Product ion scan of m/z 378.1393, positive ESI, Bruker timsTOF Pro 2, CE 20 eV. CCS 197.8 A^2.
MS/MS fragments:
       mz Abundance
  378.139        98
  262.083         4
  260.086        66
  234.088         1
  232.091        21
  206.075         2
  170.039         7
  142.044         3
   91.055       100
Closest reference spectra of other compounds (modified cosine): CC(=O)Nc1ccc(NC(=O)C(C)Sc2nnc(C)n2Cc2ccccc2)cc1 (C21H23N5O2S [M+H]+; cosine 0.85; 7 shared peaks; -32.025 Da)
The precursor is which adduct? [M+H]+
What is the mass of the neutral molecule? 377.1310
Formula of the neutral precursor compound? C20H19N5OS
Is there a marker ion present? 91.055 = benzyl/tropylium
Annotated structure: Cc1nnc(SC(C)C(=O)Nc2cccc(C#N)c2)n1Cc1ccccc1
